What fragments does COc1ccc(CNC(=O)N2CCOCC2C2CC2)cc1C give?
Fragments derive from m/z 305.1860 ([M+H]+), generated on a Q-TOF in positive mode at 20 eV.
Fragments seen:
305.186;57,183.114;51,154.087;333,135.081;1000,128.108;62,124.077;582
